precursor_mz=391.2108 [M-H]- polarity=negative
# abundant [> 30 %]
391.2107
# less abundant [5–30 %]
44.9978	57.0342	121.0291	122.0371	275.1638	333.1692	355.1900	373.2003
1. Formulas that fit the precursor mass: C10H30ClFN10O3 (+1.5 ppm), C26H32OS (+1.8 ppm), C21H27F3N4 (-1.8 ppm), C22H32O6 (-4.6 ppm); 29 CHNOPSFCl formulas within 5 ppm
2. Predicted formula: C22H32O6
3. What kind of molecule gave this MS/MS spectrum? Organoheterocyclic compounds / Oxepanes
4. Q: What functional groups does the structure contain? carboxylic acid; alcohol; epoxide
5. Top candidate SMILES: C=C1C(O)C(O)C2(CC3C(C)=CCC4C(C)(C(=O)O)CCCC34C)OC2C1O
6. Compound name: Epoxyphomalin C
7. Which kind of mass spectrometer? Orbitrap ID-X
8. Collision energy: stepped or merged NCE 20/45/60
